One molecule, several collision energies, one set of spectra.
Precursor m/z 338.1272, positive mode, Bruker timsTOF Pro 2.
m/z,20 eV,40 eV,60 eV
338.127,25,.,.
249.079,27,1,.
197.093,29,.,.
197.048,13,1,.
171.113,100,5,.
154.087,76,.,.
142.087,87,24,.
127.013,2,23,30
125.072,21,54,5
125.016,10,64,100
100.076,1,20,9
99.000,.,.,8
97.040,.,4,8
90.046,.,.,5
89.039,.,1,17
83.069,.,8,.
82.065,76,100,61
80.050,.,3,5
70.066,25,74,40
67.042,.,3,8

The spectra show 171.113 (C8H15N2O2+) as the strongest signal at low energy, with 125.016 (C7H6Cl+) taking its place at high energy.
1. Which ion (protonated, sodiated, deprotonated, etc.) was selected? [M+H]+
2. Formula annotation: C16H20ClN3O3
3. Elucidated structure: CC1OC2(CCN(C(=O)NCc3ccccc3Cl)CC2)NC1=O
